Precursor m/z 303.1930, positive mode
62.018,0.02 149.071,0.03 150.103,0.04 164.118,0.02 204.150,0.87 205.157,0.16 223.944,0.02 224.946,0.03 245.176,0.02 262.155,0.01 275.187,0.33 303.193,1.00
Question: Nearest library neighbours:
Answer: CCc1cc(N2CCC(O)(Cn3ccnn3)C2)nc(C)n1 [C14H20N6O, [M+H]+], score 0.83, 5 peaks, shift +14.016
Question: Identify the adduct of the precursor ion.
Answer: [M+H]+
Question: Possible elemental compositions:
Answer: C7H24ClFN10 (-0.2 ppm), C15H22N6O (+0.7 ppm), C20H24F2 (+3.7 ppm), C14H26F4O2 (-3.9 ppm); 8 CHNOPSFCl formulas within 5 ppm
Question: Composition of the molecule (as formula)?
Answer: C15H22N6O
Question: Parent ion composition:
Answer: C15H23N6O+
Question: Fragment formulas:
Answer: 205.157 C12H19N3+, 204.150 C12H18N3+, 150.103 C8H12N3+
Question: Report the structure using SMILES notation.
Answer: CC(C)c1nccc(N2CCCC(n3cc(CO)nn3)C2)n1
Question: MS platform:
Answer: Orbitrap ID-X
Question: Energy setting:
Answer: NCE 20
